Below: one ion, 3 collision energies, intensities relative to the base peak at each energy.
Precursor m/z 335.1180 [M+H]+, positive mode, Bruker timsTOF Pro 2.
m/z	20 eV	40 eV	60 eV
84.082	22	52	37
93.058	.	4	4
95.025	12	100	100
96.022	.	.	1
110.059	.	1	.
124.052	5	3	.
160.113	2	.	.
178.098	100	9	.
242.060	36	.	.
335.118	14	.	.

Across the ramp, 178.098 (C9H12N3O+) is the base peak at the low end and 95.025 (C4H3N2O+) at the high end.
MolecularFormula: C15H18N4O3S
Report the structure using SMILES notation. O=C(c1cc[nH]n1)N1CCCC(S(=O)(=O)Nc2ccccc2)C1
